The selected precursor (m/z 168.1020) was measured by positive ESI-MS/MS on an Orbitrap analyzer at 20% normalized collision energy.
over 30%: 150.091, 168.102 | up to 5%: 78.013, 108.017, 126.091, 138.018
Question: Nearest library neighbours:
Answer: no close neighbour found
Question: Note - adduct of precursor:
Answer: [M+H]+
Question: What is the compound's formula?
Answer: C9H13NO2
Question: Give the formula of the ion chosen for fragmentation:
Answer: C9H14NO2+
Question: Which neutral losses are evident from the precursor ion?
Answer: H2O (water) to 150.091
Question: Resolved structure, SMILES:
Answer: CC(=O)C1=C(C)NC(C)CC1=O
